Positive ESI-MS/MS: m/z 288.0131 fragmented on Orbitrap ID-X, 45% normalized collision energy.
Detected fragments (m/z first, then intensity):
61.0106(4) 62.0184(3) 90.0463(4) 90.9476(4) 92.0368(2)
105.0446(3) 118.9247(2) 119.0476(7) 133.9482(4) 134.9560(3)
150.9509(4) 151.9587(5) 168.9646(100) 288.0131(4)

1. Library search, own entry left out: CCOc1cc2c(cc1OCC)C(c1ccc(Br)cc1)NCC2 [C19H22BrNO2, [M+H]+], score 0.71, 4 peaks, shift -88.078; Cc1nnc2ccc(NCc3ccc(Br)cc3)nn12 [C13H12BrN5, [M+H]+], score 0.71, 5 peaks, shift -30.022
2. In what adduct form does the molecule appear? [M+H]+
3. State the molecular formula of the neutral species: C13H10BrN3
4. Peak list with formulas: 168.9646 C7H6Br+, 119.0476 C6H5N3+, 90.0463 C7H6+
5. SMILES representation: N#Cc1ccc(NCc2cccc(Br)c2)cn1
